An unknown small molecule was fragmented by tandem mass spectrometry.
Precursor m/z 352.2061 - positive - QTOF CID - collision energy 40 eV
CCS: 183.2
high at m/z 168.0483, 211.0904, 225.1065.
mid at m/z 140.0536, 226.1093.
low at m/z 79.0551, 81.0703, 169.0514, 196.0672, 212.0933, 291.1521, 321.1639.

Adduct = [M+H]+
Neutral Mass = 351.1980
Precursor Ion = C18H30N3O2S+
Fragments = 321.1639 C17H25N2O2S+, 225.1065 C11H17N2OS+, 211.0904 C10H15N2OS+, 168.0483 C8H10NOS+, 140.0536 C7H10NS+, 81.0703 C6H9+
Neutral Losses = CH5N (methylamine) to 321.1639
Formula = C18H29N3O2S
Rdbe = 6
Groups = amide, tertiary amine, thiazole
Smiles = CCCc1nc(C)c(C(=O)N2CCN(C)C3(CCOCC3)CC2)s1
Name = 7-methyl-10-(4-methyl-2-propyl-1,3-thiazole-5-carbonyl)-3-oxa-7,10-diazaspiro[5.6]dodecane
